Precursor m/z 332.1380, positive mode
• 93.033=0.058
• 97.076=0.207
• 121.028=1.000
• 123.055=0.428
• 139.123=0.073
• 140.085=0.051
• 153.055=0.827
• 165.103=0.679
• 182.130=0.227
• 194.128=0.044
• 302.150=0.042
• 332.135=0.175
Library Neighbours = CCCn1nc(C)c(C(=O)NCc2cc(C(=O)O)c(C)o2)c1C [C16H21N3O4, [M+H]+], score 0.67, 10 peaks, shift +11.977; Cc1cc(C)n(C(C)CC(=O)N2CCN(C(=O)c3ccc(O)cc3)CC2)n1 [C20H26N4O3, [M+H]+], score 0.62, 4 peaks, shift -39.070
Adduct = [M+Na]+
Candidate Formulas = C15H20FN3O3 (-0.3 ppm), C18H19N3O2 (+3.4 ppm), C12H21F2N3O4 (-4.0 ppm); 27 CHNOPSFCl formulas within 10 ppm
Formula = C18H19N3O2
Fragments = 165.103 C9H13N2O+; 153.055 C9H8NNa+; 121.028 C7H5O2+
Smiles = N1(C(=O)c2c[nH]c(C#N)c2)CCC(c2ccccc2)C(CO)C1
Instrument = Bruker timsTOF Pro 2
Collision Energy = 20/40/60 eV combined
Ccs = 191.9
